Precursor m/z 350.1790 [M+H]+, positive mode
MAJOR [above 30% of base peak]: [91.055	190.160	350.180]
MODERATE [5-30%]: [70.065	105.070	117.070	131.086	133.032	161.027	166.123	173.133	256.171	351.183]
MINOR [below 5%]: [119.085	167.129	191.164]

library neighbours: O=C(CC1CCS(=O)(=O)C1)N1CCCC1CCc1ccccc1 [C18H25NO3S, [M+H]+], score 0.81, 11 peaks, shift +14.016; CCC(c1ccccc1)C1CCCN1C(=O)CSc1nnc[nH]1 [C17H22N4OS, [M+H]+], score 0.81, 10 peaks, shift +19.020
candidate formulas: C12H27N7OS2 (-0.4 ppm), C19H27NO3S (+1.6 ppm), C15H27NO8 (-5.6 ppm), C17H26F3NOS (+8.6 ppm), C15H23N7OS (+9.3 ppm); 39 CHNOPSFCl formulas within 10 ppm
formula: C19H27NO3S
groups: amide; sulfone; benzene ring; pyrrolidine
smiles: CCC(c1ccccc1)C1CCCN1C(=O)CC1CCS(=O)(=O)C1
instrument: Bruker timsTOF Pro 2
collision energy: stepped 20/40/60 eV
ccs: 179.1
